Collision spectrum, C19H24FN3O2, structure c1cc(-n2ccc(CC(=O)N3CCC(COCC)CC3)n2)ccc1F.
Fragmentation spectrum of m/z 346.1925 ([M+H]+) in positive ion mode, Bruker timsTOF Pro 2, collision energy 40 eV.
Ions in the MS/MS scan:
LARGE (30-100%) | 98.0971 [C6H12N+],175.0674 [C10H8FN2+]
MEDIUM (5-30%) | 144.1390 [C8H18NO+]
SMALL (0-5%) | 135.0483,148.0563,203.0616 [C11H8FN2O+]
Collision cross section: 190.0
